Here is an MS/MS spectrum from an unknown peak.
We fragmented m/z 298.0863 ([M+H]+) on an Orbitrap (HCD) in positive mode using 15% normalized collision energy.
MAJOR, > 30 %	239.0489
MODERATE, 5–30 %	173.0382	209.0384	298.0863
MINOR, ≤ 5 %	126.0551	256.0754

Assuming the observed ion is [M+H]+, M is 298.0863 - 1.0073 = 297.0790 Da.
Formula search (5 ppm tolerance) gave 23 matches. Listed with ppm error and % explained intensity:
C10H9F2N7O2 +1.5 ppm, 100%
C12H15N3O4S +2.3 ppm, 100%
C11H17ClFNO5 +3.7 ppm, 100%
On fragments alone C12H15N3O4S and C10H9F2N7O2 are a draw. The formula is C12H15N3O4S (+2.3 ppm, RDBE 7).
With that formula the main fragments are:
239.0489 C10H11N2O3S+, loss of C2H5NO
209.0384 C9H9N2O2S+, loss of C3H7NO2
173.0382 C6H9N2O2S+, loss of C6H7NO2
126.0551 C6H8NO2+, loss of C6H8N2O2S
It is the C12H15N3O4S compound drawn as CC(=O)N1CC(C(=O)Nc2ncc(C3(O)COC3)s2)C1.
